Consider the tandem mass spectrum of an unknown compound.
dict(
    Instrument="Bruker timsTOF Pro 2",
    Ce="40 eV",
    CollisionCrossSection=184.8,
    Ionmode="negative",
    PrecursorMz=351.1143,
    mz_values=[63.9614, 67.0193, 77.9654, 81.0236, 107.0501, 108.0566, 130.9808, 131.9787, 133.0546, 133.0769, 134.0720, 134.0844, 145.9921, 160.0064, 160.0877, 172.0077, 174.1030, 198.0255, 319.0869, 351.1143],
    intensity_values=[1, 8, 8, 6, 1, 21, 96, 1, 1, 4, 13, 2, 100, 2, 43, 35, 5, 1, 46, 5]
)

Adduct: [M-H]-
Neutral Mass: 352.1205
Precursor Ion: C15H19N4O4S-
Fragments: 319.0869 C14H15N4O3S-; 172.0077 C6H6NO3S-; 160.0877 C9H10N3-; 145.9921 C4H4NO3S-; 130.9808 C4H3O3S-
Neutral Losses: CH4O (methanol) to 319.0869
Formula: C15H20N4O4S
Rdbe: 8
Groups: methoxy; aniline nitrogen; sulfonamide; pyrrolidine; furan; pyrimidine
Smiles: COC1CC(CNS(=O)(=O)c2ccco2)N(c2cc(C)ncn2)C1
